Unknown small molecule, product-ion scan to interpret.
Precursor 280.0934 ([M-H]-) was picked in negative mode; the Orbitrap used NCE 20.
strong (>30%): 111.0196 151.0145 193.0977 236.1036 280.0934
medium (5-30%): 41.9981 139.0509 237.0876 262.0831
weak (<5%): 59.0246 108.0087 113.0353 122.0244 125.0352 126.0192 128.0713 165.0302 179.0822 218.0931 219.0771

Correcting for [M-H]-, the parent compound comes out at 280.0934 + 1.0073 = 281.1007 Da.
Searched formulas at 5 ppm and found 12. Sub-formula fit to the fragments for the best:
C10H17F2N3O2S -1.0 ppm, 99%
C7H16ClN7O3 +1.3 ppm, 42%
C12H15N3O5 -1.8 ppm, 100%
C11H21FNO2PS -2.8 ppm, 40%
The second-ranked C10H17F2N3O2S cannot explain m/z 218.0931, whereas C12H15N3O5 assigns it as C11H12N3O2-.
Looks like C12H15N3O5 is the answer: fragments fit, -1.8 ppm, RDBE 7.
Breaking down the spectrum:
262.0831 C12H12N3O4-, loss of water (H2O)
236.1036 C11H14N3O3-, loss of carbon dioxide (CO2)
219.0771 C11H11N2O3-, loss of CH3NO2
151.0145 C6H3N2O3-, loss of C6H11NO2
111.0196 C4H3N2O2-, loss of C8H11NO3
108.0087 C5H2NO2-, loss of C7H12N2O3
41.9981 CNO-, loss of C11H14N2O4; cyanate
Everything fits 2-[N-(cyclopropylmethyl)-2-(2,4-dioxo-1,2,3,4-tetrahydropyrimidin-1-yl)acetamido]acetic acid, C12H15N3O5, SMILES O=C(O)CN(CC1CC1)C(=O)Cn1ccc(=O)[nH]c1=O.
